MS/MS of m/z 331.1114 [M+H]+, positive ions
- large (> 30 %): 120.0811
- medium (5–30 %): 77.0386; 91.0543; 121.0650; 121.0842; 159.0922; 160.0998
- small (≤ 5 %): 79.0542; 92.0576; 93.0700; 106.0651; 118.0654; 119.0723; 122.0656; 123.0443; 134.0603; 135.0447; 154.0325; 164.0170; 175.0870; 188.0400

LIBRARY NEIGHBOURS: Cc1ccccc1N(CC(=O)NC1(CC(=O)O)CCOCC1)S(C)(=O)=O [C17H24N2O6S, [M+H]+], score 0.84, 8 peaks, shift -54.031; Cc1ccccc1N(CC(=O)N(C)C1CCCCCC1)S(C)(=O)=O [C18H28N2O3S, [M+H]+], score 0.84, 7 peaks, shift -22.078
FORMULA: C17H18N2O3S
SMILES: COc1ccccc1S(=O)(=O)N(CCC#N)c1cccc(C)c1
INSTRUMENT: Bruker timsTOF Pro 2
COLLISION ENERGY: 40 eV
CCS: 173.2
